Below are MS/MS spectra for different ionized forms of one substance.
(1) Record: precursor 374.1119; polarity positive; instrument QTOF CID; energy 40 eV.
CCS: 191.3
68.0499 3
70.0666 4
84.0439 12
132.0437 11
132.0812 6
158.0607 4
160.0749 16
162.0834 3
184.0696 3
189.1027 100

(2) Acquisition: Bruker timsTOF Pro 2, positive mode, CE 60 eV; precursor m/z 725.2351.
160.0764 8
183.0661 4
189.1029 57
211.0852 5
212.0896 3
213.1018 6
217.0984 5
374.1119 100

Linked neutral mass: 351.1227 from 374.1119 as [M+Na]+, 351.1229 from 725.2351 as [2M+Na]+
1. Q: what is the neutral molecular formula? C19H17N3O4
2. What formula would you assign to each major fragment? from the [M+Na]+ precursor, 189.1027 C11H13N2O+; 160.0749 C10H10NO+; 132.0812 C9H10N+; 132.0437 C8H6NO+; 84.0439 C4H6NO+
3. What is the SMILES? CN(C(=O)c1cc(-c2ccco2)on1)C1CCN(c2ccccc2)C1=O
